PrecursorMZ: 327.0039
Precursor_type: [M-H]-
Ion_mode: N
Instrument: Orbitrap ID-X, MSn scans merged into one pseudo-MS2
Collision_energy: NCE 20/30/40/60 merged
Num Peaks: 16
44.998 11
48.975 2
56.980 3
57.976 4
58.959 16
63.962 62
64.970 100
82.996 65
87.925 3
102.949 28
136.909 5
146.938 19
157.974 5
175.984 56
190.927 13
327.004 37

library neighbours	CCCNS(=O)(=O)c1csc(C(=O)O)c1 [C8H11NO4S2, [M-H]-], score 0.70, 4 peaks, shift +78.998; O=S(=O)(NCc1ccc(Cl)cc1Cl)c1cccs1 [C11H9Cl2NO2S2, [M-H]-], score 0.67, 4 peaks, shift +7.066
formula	C11H12N4O2S3
rdbe	8
smiles	Cc1nn2c(S(=O)(=O)NCc3cccs3)c(C)nc2s1
name	2,6-DIMETHYL-N-[(THIOPHEN-2-YL)METHYL]IMIDAZO[2,1-B][1,3,4]THIADIAZOLE-5-SULFONAMIDE
